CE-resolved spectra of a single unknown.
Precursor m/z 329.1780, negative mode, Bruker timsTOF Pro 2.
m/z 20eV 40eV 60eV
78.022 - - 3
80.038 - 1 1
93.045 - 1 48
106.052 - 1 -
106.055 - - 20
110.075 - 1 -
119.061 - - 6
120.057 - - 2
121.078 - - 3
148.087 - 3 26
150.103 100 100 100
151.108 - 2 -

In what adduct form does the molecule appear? [M-H]-
What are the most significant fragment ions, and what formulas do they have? 150.103 C8H12N3-; 148.087 C8H10N3-; 93.045 C5H5N2-
Candidate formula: C18H23FN4O
Exam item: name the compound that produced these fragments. N-[(1R)-1-(3-fluoro-4-methylphenyl)ethyl]-4-(1H-imidazol-4-yl)piperidine-1-carboxamide
Structure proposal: Cc1ccc(C(C)NC(=O)N2CCC(c3c[nH]cn3)CC2)cc1F
